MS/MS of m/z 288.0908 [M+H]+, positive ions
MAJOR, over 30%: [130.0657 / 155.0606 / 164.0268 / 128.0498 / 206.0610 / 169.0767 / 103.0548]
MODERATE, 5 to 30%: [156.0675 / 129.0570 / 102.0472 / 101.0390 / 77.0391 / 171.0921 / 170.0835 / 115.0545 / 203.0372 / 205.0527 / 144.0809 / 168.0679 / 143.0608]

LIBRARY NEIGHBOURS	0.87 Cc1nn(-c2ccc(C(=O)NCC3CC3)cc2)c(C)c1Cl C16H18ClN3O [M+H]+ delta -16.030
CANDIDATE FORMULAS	C11H15FN3O3P (+0.1 ppm), C10H11F2N5O3 (+1.8 ppm), C13H13N5OS (-1.9 ppm), C15H14ClN3O (+3.4 ppm); 34 CHNOPSFCl formulas within 10 ppm
FORMULA	C15H14ClN3O
DIAGNOSTIC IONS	77.0391 = phenyl
SMILES	C#CCNC(=O)c1ccc(-n2nc(C)c(Cl)c2C)cc1
INSTRUMENT	Bruker timsTOF Pro 2
COLLISION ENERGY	60 eV
